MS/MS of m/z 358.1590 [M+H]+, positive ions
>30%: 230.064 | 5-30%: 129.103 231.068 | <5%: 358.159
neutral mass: 357.1511
formula: C19H23N3O2S
smiles: CN1CCCN(C(=O)c2c(-n3cccc3)sc3c2CCCC3)CC1=O
instrument: Bruker timsTOF Pro 2
collision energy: 20 eV
ccs: 179.2
